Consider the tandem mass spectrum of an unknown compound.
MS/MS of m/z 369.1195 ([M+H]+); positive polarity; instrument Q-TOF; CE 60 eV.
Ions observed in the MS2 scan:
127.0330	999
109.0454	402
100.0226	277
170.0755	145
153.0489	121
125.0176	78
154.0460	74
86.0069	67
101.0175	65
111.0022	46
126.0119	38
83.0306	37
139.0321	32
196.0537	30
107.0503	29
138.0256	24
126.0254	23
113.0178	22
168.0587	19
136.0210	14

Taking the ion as [M+H]+, the neutral mass is 369.1195 - 1.0073 = 368.1122 Da.
Formula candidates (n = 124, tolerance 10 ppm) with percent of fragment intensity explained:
C10H17F5N4O5 +0.8 ppm, 100%
C9H18F2N10S2 -0.9 ppm, 100%
C16H18F2N4O2S +1.0 ppm, 100%
While C16H18F2N4O2S and C10H17F5N4O5 explain an equal share of the peaks, the assignment goes to C16H18F2N4O2S (+1.0 ppm, RDBE 9).
Main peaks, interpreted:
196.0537 C8H10N3OS+, loss of C8H9F2NO
154.0460 C8H6F2N+, loss of C8H13N3O2S
139.0321 C6H7N2S+, loss of C10H12F2N2O2
127.0330 C5H7N2S+, loss of C11H12F2N2O2
Taken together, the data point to O=C(NCc1ccccc1OC(F)F)N1CCN(c2nccs2)CC1 (C16H18F2N4O2S).
